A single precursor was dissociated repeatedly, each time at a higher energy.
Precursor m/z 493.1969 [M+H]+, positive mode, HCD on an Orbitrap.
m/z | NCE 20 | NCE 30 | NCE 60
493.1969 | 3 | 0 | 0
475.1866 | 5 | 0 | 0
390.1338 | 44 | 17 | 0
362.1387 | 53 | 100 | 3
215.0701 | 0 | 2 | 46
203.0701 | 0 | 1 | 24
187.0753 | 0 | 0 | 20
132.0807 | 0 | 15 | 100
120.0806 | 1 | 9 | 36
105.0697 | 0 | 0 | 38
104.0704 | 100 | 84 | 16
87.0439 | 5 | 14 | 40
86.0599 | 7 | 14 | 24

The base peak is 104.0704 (C4H10NO2+) when the collision energy is low and 132.0807 (C9H10N+) when it is high.
Formula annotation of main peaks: 390.1338 C23H20NO5+; 362.1387 C22H20NO4+; 215.0701 C13H11O3+; 203.0701 C12H11O3+; 187.0753 C12H11O2+; 132.0807 C9H10N+; 120.0806 C8H10N+; 105.0697 C8H9+. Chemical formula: C27H28N2O7. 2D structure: O=C(O)CCCNC(=O)C(Cc1ccccc1)NC(=O)COc1ccc2c3c(c(=O)oc2c1)CCC3.
